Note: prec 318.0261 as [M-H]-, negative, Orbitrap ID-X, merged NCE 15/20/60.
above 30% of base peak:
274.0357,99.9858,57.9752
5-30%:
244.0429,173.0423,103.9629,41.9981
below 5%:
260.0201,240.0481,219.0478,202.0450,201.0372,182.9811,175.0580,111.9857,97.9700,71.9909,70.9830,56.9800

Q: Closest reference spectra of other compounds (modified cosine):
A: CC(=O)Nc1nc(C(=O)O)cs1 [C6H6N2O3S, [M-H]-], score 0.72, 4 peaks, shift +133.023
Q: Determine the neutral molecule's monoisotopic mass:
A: 319.0337
Q: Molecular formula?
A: C15H13NO3S2
Q: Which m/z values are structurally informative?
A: 41.9981 = cyanate
Q: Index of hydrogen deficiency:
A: 10
Q: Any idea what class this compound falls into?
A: Organic acids and derivatives > Carboxylic acids and derivatives > Amino acids, peptides, and analogues
Q: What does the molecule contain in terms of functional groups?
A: carboxylic acid; lactam; thioether; benzene ring
Q: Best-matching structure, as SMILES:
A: CC(=Cc1ccccc1)C=C1SC(=S)N(CC(=O)O)C1=O
Q: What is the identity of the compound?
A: Epalrestate
